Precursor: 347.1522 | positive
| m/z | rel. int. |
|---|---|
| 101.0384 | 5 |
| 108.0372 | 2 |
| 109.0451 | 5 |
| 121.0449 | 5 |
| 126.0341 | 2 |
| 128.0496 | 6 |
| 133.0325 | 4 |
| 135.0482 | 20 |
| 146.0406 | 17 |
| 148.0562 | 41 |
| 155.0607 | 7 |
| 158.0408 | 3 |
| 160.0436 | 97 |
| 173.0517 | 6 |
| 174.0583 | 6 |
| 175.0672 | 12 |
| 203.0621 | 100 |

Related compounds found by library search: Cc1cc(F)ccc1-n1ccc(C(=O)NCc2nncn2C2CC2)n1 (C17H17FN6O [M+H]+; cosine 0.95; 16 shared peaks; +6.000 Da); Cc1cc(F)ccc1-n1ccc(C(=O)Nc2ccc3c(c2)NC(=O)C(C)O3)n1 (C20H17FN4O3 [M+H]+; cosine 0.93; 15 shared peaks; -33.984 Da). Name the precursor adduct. [M+H]+. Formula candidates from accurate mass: C17H19FN4O3 (+2.3 ppm), C10H22N10S2 (-6.1 ppm), C12H25F3N4S2 (-6.8 ppm), C14H23FN4O3S (-7.4 ppm), C15H29Cl2FO3 (-8.2 ppm); 69 CHNOPSFCl formulas within 10 ppm. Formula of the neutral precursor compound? C17H19FN4O3. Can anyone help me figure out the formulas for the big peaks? 203.0621 C11H8FN2O+, 160.0436 C9H5FN2+, 146.0406 C9H5FN+. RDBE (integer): 10. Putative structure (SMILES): COC1CC(C(N)=O)N(C(=O)c2ccn(-c3ccc(F)cc3C)n2)C1. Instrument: Bruker timsTOF Pro 2. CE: 60 eV. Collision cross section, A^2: 180.4.
